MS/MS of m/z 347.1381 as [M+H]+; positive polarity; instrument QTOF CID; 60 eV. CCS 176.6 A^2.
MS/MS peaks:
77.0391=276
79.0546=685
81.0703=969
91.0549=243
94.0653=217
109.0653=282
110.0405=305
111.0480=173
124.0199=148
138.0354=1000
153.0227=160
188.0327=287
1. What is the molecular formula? C16H18F4N2O2
2. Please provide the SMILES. c1c(F)ccc(NC(=O)C2CC23CCNCC3)c1OCC(F)(F)F
